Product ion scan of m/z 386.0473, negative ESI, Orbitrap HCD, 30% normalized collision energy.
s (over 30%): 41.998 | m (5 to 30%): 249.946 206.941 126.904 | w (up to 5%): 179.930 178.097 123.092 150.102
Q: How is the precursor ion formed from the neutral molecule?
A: [M-H]-
Q: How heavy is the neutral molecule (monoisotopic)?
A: 387.0556
Q: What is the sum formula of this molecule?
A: C13H18IN5O
Q: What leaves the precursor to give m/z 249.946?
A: C8H12N2
Q: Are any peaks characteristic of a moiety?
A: 126.904 = iodide; 41.998 = cyanate
Q: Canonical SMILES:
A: Cn1ncc(I)c1C(=O)NCc1cc(C(C)(C)C)n[nH]1
Q: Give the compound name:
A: N-[(5-tert-butyl-1H-pyrazol-3-yl)methyl]-4-iodo-1-methyl-1H-pyrazole-5-carboxamide
